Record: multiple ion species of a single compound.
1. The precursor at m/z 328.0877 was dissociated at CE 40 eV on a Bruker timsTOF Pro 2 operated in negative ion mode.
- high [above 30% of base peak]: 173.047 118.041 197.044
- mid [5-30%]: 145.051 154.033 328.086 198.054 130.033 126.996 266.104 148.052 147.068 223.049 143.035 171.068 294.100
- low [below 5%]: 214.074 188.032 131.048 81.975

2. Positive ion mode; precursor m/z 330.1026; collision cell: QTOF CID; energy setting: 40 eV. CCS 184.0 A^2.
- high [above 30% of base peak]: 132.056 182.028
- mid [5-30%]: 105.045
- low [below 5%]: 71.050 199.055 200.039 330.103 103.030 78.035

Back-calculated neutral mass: 329.0950 from 328.0877 as [M-H]-, 329.0953 from 330.1026 as [M+H]+.
Give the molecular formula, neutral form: C15H15N5O2S. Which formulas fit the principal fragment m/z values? from the [M+H]+ precursor, 199.055 C8H11N2O2S+; 182.028 C8H8NO2S+; 132.056 C7H6N3+; 71.050 C4H7O+. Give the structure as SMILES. O=C(NCc1nc2ncccc2[nH]1)c1csc(C2CCCO2)n1.
